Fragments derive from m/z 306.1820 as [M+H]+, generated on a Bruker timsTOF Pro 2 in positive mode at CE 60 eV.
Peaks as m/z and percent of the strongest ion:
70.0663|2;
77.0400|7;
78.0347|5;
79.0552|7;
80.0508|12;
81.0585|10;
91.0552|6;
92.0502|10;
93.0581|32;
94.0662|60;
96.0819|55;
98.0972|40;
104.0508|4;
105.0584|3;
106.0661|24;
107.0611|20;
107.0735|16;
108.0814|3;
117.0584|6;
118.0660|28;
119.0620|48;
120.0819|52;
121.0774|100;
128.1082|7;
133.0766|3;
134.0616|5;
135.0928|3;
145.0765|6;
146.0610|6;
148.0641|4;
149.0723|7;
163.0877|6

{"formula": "C16H23N3O3", "smiles": "Cc1cnccc1CNC(=O)CN1CCCCC(OC)C1=O"}
